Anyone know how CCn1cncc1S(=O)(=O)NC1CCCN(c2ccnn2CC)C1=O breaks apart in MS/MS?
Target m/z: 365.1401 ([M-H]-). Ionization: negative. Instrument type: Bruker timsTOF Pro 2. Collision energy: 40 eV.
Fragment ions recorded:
174.0343:100 159.0233:92 146.0028:49 337.1450:27 95.0607:22 67.0292:14 82.0402:11 365.1389:6 177.1145:5 226.0647:4 309.1146:4 149.0833:3
CCS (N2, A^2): 181.7
